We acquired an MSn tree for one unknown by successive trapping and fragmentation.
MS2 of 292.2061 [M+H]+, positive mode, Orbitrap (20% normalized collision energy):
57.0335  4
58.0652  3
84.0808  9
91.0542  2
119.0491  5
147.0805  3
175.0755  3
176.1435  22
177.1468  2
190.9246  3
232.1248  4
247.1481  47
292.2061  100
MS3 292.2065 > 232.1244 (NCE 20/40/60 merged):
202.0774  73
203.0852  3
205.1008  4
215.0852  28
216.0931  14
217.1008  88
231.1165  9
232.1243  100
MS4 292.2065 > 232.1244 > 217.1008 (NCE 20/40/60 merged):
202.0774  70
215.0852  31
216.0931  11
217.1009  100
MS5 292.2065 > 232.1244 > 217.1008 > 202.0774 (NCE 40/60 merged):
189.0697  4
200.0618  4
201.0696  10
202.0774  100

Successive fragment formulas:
C21H26N+ -(C3H10N)-> C18H16+ -(CH3)-> C17H13+ -(CH3)-> C16H10+
formula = C21H25N
class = Benzenoids / Anthracenes
smiles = c1cccc2c1C(=CCCN(C)C)c1ccccc1C2(C)C
name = Melitracen
